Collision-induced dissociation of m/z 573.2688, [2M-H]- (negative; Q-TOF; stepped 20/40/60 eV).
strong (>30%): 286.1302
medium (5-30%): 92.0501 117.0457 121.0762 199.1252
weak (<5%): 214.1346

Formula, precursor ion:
C28H33N10O4-
Label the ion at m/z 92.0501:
C6H6N-
What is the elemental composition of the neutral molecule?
C14H17N5O2
Can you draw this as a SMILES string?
O=C(O)C1(NCc2nnnn2-c2ccccc2)CCCC1
